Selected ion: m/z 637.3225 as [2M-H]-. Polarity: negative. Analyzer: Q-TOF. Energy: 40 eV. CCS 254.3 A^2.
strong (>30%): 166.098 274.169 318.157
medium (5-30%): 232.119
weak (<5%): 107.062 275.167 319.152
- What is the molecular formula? C15H21N5O3
- Major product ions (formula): 318.157 C15H20N5O3-; 274.169 C14H20N5O-; 166.098 C8H12N3O-
- Candidate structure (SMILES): CC(C)(C)c1cc(C(=O)Nc2ccn(C(C)(C)C(=O)O)n2)[nH]n1
